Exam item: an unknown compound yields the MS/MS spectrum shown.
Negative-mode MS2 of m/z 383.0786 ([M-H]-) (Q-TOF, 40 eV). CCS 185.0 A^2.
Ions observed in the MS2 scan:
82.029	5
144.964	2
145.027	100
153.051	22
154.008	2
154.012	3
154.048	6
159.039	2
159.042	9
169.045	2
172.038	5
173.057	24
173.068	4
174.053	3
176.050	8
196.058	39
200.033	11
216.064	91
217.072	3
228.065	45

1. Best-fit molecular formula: C18H16ClF3N2O2
2. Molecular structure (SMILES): c1cccc(Cl)c1C(=O)NCCC(=O)NCc1cccc(C(F)(F)F)c1
3. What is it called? 3-[(2-chlorophenyl)formamido]-N-{[3-(trifluoromethyl)phenyl]methyl}propanamide
